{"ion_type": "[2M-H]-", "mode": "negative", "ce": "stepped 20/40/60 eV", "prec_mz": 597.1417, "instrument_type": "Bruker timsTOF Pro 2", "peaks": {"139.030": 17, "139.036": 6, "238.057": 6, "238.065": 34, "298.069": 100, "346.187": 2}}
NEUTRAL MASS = 299.0747
FORMULA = C14H18ClNO2S
SMILES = O=C(O)CCCN1CCSCC1c1ccc(Cl)cc1
